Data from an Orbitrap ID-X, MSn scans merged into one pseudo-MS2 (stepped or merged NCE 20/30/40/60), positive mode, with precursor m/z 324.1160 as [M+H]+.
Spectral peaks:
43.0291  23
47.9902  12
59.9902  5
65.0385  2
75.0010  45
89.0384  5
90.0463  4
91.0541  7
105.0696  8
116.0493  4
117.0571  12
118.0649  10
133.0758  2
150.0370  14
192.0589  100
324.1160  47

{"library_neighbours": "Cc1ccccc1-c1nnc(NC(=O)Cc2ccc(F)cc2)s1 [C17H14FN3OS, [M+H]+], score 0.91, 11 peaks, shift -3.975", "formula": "C18H17N3OS", "fragments": "192.0589 C9H10N3S+; 118.0649 C8H8N+; 105.0696 C8H9+; 91.0541 C7H7+; 90.0463 C7H6+; 89.0384 C7H5+", "smiles": "Cc1ccccc1-c1nnc(NC(=O)CCc2ccccc2)s1"}
